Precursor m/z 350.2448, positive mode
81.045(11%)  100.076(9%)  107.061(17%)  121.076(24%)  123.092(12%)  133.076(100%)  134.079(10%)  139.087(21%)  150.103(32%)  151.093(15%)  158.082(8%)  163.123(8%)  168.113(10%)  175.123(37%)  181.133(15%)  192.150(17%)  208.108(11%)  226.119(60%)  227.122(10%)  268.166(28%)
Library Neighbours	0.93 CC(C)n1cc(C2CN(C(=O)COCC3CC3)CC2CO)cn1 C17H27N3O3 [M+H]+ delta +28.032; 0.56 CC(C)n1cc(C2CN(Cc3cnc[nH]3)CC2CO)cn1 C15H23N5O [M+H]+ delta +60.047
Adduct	[M+H]+
Formula	C19H31N3O3
Fragments	268.166 C13H22N3O3+, 226.119 C10H16N3O3+, 192.150 C11H18N3+, 175.123 C11H15N2+, 150.103 C8H12N3+, 139.087 C7H11N2O+, 133.076 C8H9N2+, 121.076 C7H9N2+
Rdbe	6
Smiles	C(C)(C)n1cc(C2CN(C(=O)COC3CCCCC3)CC2CO)cn1
Instrument	Bruker timsTOF Pro 2
Collision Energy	40 eV
Ccs	198.2
